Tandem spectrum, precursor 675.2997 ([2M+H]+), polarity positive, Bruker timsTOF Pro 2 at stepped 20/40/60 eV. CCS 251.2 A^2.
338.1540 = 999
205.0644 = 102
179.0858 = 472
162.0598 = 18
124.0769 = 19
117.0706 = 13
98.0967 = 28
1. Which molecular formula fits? C16H23N3O3S
2. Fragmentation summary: 205.0644 C7H13N2O3S+
3. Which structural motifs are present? sulfonamide, urea, benzene ring, piperidine
4. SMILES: NS(=O)(=O)CC1CCN(C(=O)NC2Cc3ccccc3C2)CC1
